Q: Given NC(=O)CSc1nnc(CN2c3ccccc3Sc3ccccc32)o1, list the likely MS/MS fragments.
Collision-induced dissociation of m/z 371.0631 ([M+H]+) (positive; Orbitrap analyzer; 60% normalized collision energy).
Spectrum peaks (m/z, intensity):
**MAJOR (over 30%)** 199.044
**MODERATE (5 to 30%)** 167.073 [C12H9N+] 180.081 [C13H10N+] 198.037 [C12H8NS+] 212.053 [C13H10NS+]
**MINOR (up to 5%)** 166.065 [C12H8N+] 179.073 [C13H9N+] 238.056
